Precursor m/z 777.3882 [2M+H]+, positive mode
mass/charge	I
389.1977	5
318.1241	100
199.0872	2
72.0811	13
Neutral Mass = 388.1899
Formula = C23H24N4O2
Name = 4-(3,5-dimethyl-1H-pyrazol-1-yl)-N-[2-(pyrrolidine-1-carbonyl)phenyl]benzamide
Smiles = Cc1cc(C)n(-c2ccc(C(=O)Nc3ccccc3C(=O)N3CCCC3)cc2)n1
Instrument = Bruker timsTOF Pro 2
Collision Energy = 40 eV
Ccs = 276.5
